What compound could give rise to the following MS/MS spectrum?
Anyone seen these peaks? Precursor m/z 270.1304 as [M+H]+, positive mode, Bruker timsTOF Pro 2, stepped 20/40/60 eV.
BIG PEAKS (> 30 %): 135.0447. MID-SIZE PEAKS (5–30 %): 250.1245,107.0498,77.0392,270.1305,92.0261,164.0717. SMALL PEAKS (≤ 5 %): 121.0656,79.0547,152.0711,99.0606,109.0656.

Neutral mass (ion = [M+H]+): 270.1304 - 1.0073 = 269.1231 Da.
Mass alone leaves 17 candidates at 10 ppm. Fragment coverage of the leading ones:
C7H17F2N7S -1.1 ppm, 72%
C14H17F2NO2 +1.4 ppm, 100%
C9H15N7O3 -1.9 ppm, 86%
C17H16FNO +5.7 ppm, 43%
C7H20N5O4P -8.1 ppm, 65%
Fragment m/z 250.1245 (C14H17FNO2+) is derivable from C14H17F2NO2 only; C9H15N7O3 lacks the atoms for it.
Record: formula C14H17F2NO2; mass accuracy +1.4 ppm; RDBE 6; chosen by fragment support.
Candidate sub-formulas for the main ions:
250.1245 C14H17FNO2+, loss of hydrogen fluoride (FH)
164.0717 C9H10NO2+, loss of C5H8F2
135.0447 C8H7O2+, loss of C6H11F2N; methylenedioxybenzyl or methoxybenzoyl
92.0261 C6H4O+, loss of C8H14F2NO
79.0547 C6H7+, loss of C8H11F2NO2
Product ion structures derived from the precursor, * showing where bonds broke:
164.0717 *CNC(=O)c1cccc(OC)c1
135.0447 *C(=O)c1cccc(OC)c1
92.0261 *Oc1cccc(*)c1
79.0547 *c1cccc(*)c1
All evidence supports C14H17F2NO2 with the connectivity COc1cccc(C(=O)NCC2CCCC2(F)F)c1.
